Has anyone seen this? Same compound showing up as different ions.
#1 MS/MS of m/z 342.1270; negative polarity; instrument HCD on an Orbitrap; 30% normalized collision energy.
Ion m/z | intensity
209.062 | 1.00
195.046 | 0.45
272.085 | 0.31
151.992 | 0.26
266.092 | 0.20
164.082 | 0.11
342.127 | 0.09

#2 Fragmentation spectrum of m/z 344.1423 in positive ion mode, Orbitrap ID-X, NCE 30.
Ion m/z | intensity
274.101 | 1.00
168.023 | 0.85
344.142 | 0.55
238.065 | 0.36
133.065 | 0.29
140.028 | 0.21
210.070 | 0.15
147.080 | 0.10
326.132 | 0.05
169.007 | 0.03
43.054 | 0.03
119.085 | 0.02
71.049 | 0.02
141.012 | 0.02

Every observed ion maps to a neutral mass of 343.1343 from 342.1270 as [M-H]-; 343.1350 from 344.1423 as [M+H]+.
Question: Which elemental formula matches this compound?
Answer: C18H21N3O2S
Question: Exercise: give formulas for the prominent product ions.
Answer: from the [M+H]+ precursor, 274.101 C14H16N3OS+; 238.065 C10H12N3O2S+; 168.023 C6H6N3OS+; 140.028 C5H6N3S+; 133.065 C9H9O+
Question: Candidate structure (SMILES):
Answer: Cc1ccc(C(=O)CSc2ccc(NC(=O)C(C)C)nn2)c(C)c1
